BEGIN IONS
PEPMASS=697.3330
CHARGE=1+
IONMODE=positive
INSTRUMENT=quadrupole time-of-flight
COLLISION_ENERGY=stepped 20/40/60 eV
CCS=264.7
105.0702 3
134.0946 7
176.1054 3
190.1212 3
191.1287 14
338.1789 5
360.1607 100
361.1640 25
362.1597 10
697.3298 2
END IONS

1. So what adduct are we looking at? [2M+Na]+
2. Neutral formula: C18H27NO3S
3. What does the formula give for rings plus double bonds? 6
4. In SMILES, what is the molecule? O=C(C(C)S(=O)(=O)Cc1ccccc1C)N1CC(C)CC(C)C1
